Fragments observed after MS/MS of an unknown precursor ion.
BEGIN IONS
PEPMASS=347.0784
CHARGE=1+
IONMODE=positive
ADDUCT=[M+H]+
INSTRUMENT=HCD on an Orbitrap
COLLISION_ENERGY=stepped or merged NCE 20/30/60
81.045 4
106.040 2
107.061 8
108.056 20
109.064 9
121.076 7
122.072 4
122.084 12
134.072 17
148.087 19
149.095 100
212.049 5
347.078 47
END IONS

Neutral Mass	346.0711
Precursor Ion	C13H14F3N4O2S+
Fragments	149.095 C8H11N3+, 148.087 C8H10N3+, 134.072 C7H8N3+, 122.084 C7H10N2+, 108.056 C5H6N3+
Formula	C13H13F3N4O2S
Rdbe	8
Groups	aniline nitrogen, sulfonamide, pyrimidine, trifluoromethyl
Smiles	O=S(=O)(Nc1cnc(CC2CC2)nc1)c1c[nH]c(C(F)(F)F)c1
